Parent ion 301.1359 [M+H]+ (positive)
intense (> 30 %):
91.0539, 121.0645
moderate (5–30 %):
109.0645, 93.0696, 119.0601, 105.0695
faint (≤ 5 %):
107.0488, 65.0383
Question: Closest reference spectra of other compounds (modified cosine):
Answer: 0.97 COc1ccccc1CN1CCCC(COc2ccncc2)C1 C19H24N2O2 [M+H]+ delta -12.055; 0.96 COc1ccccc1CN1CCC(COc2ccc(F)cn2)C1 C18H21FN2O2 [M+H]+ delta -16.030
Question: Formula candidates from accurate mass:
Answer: C11H23Cl2FN4 (+0.8 ppm), C18H21O2P (+2.4 ppm), C17H20N2OS (-3.4 ppm); 19 CHNOPSFCl formulas within 5 ppm
Question: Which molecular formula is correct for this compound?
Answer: C17H20N2OS
Question: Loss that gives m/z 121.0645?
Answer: C9H12N2S
Question: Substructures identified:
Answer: methoxy; benzene ring
Question: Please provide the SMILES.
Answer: COc1ccccc1CNC(=S)NCCc1ccccc1
Question: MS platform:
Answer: Orbitrap ID-X
Question: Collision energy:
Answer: 60% (normalized)
